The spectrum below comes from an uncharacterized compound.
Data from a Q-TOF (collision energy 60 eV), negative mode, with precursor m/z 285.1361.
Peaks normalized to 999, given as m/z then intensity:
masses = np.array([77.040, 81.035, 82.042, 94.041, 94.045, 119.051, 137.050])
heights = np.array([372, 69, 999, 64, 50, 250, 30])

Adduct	[M-H]-
Neutral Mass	286.1430
Precursor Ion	C15H17N4O2-
Fragments	119.051 C8H7O-, 94.041 C4H4N3-, 82.042 C3H4N3-, 81.035 C5H5O-, 77.040 C6H5-
Formula	C15H18N4O2
Rdbe	9
Groups	amide; benzene ring
Smiles	O=C(NCCc1ncn[nH]1)C1(c2ccccc2)CCCO1
